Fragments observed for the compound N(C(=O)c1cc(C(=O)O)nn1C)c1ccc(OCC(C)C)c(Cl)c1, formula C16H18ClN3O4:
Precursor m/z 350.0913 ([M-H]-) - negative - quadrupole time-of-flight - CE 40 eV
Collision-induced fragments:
132.009 2
140.998 14
151.991 7
154.006 4
163.991 4
167.986 100
178.006 16
179.014 13
189.993 3
191.002 5
205.017 6
206.025 13
221.013 3
222.020 10
249.030 8
